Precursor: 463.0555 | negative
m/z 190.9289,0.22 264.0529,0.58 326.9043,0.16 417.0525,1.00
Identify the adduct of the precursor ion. [M+HCOO]-. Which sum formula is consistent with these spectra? C17H15Cl2F3N4O. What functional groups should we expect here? urea; benzene ring; pyridine; piperazine; trifluoromethyl; aryl chloride. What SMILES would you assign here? C1CN(C(=O)Nc2cccc(Cl)c2)CCN1c1ncc(C(F)(F)F)cc1Cl. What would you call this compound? 4-[3-CHLORO-5-(TRIFLUOROMETHYL)PYRIDIN-2-YL]-N-(3-CHLOROPHENYL)PIPERAZINE-1-CARBOXAMIDE. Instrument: Orbitrap ID-X. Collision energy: 15% (normalized).
